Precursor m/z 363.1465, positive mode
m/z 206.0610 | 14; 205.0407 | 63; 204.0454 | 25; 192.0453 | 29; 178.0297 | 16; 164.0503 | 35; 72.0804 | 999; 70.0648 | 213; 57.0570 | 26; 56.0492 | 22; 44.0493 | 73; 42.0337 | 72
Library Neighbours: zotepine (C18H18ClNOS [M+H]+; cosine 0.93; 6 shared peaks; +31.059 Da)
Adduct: [M+H]+
Neutral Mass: 362.1390
Candidate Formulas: C9H21ClF2N8O3 (-0.3 ppm), C17H19FN4O4 (+0.5 ppm), C15H21F3N4OS (+1.1 ppm); 47 CHNOPSFCl formulas within 5 ppm
Formula: C17H19FN4O4
Precursor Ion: C17H20FN4O4+
Fragments: 205.0407 C10H6FN2O2+; 72.0804 C4H10N+; 70.0648 C4H8N+; 44.0493 C2H6N+; 42.0337 C2H4N+
Class: Quinoline carboxylic acids
Smiles: CN1CCN(c2c(F)cc3c(=O)c(C(=O)O)cn4c3c2OCN4C)CC1
Name: Marbofloxacin
Instrument: Orbitrap ID-X
Collision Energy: 60% (normalized)
